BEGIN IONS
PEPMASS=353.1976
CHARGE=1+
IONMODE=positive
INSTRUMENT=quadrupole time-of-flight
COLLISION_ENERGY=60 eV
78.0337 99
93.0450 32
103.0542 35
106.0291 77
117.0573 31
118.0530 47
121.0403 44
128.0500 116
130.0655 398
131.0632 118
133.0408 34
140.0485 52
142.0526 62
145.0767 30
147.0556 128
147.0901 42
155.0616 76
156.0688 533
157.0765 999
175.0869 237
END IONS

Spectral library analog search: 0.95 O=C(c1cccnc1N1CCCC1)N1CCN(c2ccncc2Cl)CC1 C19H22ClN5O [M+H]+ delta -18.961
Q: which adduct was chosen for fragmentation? [M+H]+
Calc. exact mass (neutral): 352.1899
Candidate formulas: C20H24N4O2 (+1.1 ppm), C17H25FN4O3 (-2.1 ppm), C15H30FN2O4P (-6.8 ppm); 40 CHNOPSFCl formulas within 10 ppm
Formula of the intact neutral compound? C20H24N4O2
Identify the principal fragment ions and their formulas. 175.0869 C10H11N2O+; 157.0765 C10H9N2+; 156.0688 C10H8N2+; 147.0556 C8H7N2O+; 130.0655 C9H8N+
What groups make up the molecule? amide; pyridine; pyrrolidine
Top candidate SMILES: O=C(c1cccnc1N1CCCC1)N1CCC(OCc2ccncc2)C1
